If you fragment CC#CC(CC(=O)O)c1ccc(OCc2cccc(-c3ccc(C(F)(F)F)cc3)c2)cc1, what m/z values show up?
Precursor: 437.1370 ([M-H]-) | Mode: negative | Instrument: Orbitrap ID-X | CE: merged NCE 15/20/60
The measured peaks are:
# Product m/z,relative abundance (%),label
143.0502,100,C10H7O-
393.1458,81,C25H20F3O-
158.0737,76,C11H10O-
157.0660,58,C11H9O-
437.1355,40,C26H20F3O3-
202.0634,34,C12H10O3-
201.0556,28,C12H9O3-
